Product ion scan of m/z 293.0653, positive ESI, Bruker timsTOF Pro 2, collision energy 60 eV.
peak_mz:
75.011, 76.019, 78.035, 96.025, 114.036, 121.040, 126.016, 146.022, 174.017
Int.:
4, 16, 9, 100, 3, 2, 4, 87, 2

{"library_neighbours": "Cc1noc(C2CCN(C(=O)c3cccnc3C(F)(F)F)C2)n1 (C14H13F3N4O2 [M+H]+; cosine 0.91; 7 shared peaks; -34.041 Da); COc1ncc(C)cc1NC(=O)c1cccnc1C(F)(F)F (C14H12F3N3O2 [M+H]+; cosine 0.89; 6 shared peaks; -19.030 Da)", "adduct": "[M+H]+", "formula": "C13H7F3N4O", "fragments": "146.022 C6H3F3N+", "smiles": "FC(F)(F)c1ncccc1-c1nc(-c2ccccn2)no1", "name": "3-[3-(pyridin-2-yl)-1,2,4-oxadiazol-5-yl]-2-(trifluoromethyl)pyridine"}
